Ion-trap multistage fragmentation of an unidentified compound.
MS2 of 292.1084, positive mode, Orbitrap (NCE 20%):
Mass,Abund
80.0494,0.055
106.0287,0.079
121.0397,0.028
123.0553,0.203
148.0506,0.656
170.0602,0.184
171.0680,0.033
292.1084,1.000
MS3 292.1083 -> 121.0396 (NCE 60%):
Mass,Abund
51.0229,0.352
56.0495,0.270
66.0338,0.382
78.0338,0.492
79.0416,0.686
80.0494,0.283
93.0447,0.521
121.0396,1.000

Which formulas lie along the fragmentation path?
C17H14N3O2+ -(C11H9NO)-> C6H5N2O+
Adduct	[M+H]+
Formula	C17H13N3O2
Class	Naphthalenes / Naphthols and derivatives
Smiles	c1ccc2c(C=NNC(=O)c3ccncc3)c(O)ccc2c1
